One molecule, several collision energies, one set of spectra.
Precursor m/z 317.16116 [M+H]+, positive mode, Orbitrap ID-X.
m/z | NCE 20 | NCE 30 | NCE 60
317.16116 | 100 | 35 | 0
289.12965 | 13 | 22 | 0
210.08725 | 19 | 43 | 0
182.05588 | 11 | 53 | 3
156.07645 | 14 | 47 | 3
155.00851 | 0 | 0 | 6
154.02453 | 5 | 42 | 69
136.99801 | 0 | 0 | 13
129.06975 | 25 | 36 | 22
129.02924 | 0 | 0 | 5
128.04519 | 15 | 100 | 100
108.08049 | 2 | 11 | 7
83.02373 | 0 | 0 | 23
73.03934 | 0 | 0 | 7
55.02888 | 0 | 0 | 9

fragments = 289.12965 C14H17N4O3+; 210.08725 C9H12N3O3+; 182.05588 C7H8N3O3+; 156.07645 C6H10N3O2+; 108.08049 C7H10N+
formula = C16H20N4O3
smiles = CCOc1ncc(NC(=O)Nc2ccccc2C)c(OCC)n1
